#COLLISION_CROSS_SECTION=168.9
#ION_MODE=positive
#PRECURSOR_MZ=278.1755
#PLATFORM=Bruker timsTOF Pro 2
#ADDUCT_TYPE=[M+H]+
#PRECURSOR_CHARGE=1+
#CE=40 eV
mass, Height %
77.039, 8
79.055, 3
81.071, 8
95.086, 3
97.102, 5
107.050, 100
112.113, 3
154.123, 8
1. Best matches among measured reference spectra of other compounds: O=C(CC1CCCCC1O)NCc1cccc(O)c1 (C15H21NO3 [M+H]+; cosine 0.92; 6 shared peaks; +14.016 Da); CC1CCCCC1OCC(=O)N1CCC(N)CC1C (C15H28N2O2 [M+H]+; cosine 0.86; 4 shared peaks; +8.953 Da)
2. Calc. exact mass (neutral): 277.1678
3. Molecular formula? C16H23NO3
4. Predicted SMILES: CN(Cc1ccc(O)cc1)C(=O)CC1CCCCC1O
